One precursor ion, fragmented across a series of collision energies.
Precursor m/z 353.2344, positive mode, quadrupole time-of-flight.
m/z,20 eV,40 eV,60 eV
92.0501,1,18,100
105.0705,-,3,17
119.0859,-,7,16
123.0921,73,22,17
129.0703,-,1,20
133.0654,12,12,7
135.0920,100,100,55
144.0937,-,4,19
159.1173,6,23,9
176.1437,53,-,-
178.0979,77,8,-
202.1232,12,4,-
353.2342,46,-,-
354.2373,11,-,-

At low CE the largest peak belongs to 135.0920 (C8H11N2+); by high CE, 92.0501 (C6H6N+) is largest.
{"adduct": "[M+H]+", "fragments": "202.1232 C13H16NO+, 178.0979 C9H12N3O+, 176.1437 C12H18N+, 159.1173 C12H15+, 144.0937 C11H12+, 135.0920 C8H11N2+, 129.0703 C10H9+, 123.0921 C7H11N2+", "formula": "C21H28N4O", "smiles": "c1ccc(CNC(=O)N2CCCC2c2c(C)cccc2C)c(N(C)C)n1"}
